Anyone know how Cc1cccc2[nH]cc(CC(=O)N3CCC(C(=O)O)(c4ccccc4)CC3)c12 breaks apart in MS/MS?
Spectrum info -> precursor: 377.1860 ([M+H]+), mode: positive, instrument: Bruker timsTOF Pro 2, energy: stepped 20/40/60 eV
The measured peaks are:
# > 30 %
377.1877	206.1186	144.0819
# 5–30 %
160.1131	143.0738
# ≤ 5 %
204.1029	172.0769	143.0869	131.0864	128.0630	117.0706	115.0553	91.0553
